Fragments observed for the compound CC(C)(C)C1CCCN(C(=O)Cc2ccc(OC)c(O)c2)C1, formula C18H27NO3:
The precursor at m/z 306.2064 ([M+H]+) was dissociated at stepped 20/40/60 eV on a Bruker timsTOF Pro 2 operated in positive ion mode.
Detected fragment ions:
High, over 30%: 306.2072, 137.0603, 142.1597
Mid, 5 to 30%: 122.0367, 94.0415
Low, up to 5%: 69.0700, 83.0857
